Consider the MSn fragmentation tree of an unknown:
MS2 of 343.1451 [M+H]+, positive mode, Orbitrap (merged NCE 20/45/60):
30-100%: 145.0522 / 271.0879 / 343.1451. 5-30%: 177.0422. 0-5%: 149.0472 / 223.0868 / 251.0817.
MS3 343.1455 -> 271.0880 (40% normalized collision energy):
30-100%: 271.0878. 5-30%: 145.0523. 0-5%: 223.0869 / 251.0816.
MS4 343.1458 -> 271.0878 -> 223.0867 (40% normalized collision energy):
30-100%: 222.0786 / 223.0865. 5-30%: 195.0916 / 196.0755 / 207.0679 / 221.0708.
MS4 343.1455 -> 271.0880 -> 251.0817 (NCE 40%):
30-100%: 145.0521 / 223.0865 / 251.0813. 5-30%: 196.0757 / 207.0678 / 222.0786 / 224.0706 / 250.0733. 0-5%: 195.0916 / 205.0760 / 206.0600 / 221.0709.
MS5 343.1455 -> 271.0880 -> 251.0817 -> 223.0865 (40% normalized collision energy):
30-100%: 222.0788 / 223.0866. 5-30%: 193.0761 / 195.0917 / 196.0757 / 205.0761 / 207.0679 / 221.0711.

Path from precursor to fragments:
C19H20FN2O3+ -(C4H8O)-> C15H12FN2O2+ -(CHFO)-> C14H11N2O+
C19H20FN2O3+ -(C4H8O)-> C15H12FN2O2+ -(FH)-> C15H11N2O2+ -(CO)-> C14H11N2O+
Question: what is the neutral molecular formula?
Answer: C19H19FN2O3
Question: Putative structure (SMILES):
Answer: CC(C)(O)COc1ccc2c(Oc3ccc(N)cc3F)ccnc2c1
